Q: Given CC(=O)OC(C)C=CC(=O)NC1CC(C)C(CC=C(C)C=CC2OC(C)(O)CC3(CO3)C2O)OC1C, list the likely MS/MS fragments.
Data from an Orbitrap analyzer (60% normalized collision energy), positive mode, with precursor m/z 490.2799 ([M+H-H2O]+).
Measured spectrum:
55.0539:444 C4H7+,
69.0695:345 C5H9+,
81.0331:530 C5H5O+,
98.0597:999 C5H8NO+,
99.0436:421 C5H7O2+,
105.0695:409 C8H9+,
110.0961:503 C7H12N+,
128.1066:443 C7H14NO+
